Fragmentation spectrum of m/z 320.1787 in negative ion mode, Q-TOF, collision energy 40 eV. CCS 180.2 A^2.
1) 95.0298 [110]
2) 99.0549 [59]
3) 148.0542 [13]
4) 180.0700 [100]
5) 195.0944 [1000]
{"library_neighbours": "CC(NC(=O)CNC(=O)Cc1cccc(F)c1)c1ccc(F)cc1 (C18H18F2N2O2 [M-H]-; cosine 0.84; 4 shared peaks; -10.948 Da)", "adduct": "[M-H]-", "formula": "C17H24FN3O2", "precursor_ion": "C17H23FN3O2-", "fragments": "195.0944 C10H12FN2O-; 180.0700 C9H9FN2O-; 99.0549 C4H7N2O-; 95.0298 C6H4F-", "groups": "amide; tertiary amine; benzene ring; pyrrolidine; aryl fluoride", "smiles": "C1CCC(C)N1CC(=O)NCC(=O)NC(C)c1ccc(F)cc1"}
